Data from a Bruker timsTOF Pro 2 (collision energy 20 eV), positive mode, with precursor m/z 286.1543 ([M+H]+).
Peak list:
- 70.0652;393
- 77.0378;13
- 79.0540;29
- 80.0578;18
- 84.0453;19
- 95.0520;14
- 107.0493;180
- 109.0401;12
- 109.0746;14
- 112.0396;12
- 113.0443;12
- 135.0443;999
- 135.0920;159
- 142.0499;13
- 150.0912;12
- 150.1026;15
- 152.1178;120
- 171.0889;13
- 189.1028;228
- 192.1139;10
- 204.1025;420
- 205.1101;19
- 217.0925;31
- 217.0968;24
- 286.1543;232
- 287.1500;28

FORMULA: C16H19N3O2
PRECURSOR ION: C16H20N3O2+
FRAGMENTS: 204.1025 C12H14NO2+, 135.0443 C8H7O2+, 70.0652 C4H8N+
SMILES: Cn1cc(C2CCCN2C(=O)C2CC2c2ccco2)cn1
